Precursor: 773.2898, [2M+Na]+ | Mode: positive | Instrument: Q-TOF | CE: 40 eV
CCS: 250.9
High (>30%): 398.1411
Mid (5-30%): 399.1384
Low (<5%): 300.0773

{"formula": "C18H19F2N5O2"}
